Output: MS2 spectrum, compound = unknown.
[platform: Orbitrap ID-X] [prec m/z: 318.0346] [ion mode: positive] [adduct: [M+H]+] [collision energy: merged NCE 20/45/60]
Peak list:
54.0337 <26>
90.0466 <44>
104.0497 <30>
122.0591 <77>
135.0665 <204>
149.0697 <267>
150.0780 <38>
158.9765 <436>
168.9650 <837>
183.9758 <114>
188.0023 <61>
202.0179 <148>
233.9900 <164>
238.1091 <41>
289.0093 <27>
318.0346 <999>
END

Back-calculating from [M+H]+, 318.0346 - 1.0073 yields a neutral mass of 317.0273 Da.
The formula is C13H12BrN5 (-0.9 ppm, RDBE 10).
Fragment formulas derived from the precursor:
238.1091 C13H12N5+, loss of hydrogen bromide (BrH)
183.9758 C7H7BrN+, loss of C6H6N4
168.9650 C7H6Br+, loss of C6H7N5
150.0780 C6H8N5+, loss of C7H5Br
149.0697 C6H7N5+, loss of C7H6Br
135.0665 C6H7N4+, loss of C7H6BrN
90.0466 C7H6+, loss of C6H7BrN5
Rough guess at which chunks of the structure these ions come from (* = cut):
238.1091 *c1ccc(CNc2ccc3nnc(C)n3n2)cc1
183.9758 *NCc1ccc(Br)cc1
168.9650 *Cc1ccc(Br)cc1
150.0780 *Nc1ccc2nnc(C)n2n1
Taken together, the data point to N-[(4-bromophenyl)methyl]-3-methyl-[1,2,4]triazolo[4,3-b]pyridazin-6-amine (C13H12BrN5; Brc1ccc(CNc2ccc3nnc(C)n3n2)cc1).
